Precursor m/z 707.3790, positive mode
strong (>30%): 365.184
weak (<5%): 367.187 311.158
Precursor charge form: [2M+Na]+. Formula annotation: C20H26N2O3. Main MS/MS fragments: 365.184 C20H26N2NaO3+. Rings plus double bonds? 9. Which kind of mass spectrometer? Bruker timsTOF Pro 2. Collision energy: 60 eV. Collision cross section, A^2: 253.8.
